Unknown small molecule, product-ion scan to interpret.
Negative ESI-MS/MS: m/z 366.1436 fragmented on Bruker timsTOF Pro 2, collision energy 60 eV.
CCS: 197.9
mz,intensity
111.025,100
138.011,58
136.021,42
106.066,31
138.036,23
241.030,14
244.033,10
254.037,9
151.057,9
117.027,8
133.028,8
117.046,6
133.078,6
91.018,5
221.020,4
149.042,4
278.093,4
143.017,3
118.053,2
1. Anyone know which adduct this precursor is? [M-H]-
2. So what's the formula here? C18H20F3N3O2
3. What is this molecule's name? 5-(difluoromethyl)-N-(6-fluoro-3,4-dihydro-2H-1-benzopyran-4-yl)-1-(2-methylpropyl)-1H-pyrazole-4-carboxamide
4. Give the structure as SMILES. CC(C)Cn1ncc(C(=O)NC2CCOc3ccc(F)cc32)c1C(F)F
